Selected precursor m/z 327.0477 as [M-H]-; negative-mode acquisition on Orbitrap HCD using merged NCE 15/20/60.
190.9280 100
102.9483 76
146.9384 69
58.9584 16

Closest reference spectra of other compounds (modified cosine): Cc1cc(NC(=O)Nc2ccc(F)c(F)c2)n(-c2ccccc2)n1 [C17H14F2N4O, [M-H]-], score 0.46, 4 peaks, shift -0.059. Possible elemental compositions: C10H12ClF3N4O3 (-0.1 ppm), C16H13ClN4S (+0.1 ppm), C13H19ClF2OS2 (+4.8 ppm); 47 CHNOPSFCl formulas within 5 ppm. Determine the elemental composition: C16H13ClN4S.
